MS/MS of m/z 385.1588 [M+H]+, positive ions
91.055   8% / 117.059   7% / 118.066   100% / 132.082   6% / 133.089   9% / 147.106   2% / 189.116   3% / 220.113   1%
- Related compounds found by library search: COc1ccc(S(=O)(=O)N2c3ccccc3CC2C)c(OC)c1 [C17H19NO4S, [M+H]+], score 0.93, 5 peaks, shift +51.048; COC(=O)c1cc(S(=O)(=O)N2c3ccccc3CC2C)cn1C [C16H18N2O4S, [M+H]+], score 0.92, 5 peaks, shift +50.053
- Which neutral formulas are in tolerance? C16H27F3N2OS2 (-0.4 ppm), C21H24N2O3S (+2.0 ppm), C10H25Cl2F3N8 (-4.2 ppm), C15H29ClN2O5S (+7.7 ppm); 112 CHNOPSFCl formulas within 10 ppm
- Molecular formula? C21H24N2O3S
- Assigned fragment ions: 133.089 C9H11N+, 118.066 C8H8N+, 91.055 C7H7+
- Report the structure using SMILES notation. CC(=O)N1CCc2ccc(S(=O)(=O)N3c4ccccc4CC3C)cc2CC1
- Identify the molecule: 1-{7-[(2-methyl-2,3-dihydro-1H-indol-1-yl)sulfonyl]-2,3,4,5-tetrahydro-1H-3-benzazepin-3-yl}ethan-1-one
- Which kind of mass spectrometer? Bruker timsTOF Pro 2
- Collision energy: 60 eV
- Collision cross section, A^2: 179.8
